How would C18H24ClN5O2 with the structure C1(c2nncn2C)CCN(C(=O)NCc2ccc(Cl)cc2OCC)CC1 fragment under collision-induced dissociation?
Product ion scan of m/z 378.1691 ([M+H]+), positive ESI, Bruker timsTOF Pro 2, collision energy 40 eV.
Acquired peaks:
105.070 199;
123.080 26;
125.016 337;
133.065 101;
134.073 127;
141.010 425;
141.047 208;
150.103 119;
151.031 30;
167.130 97;
169.042 999;
193.109 501
CCS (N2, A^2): 180.7
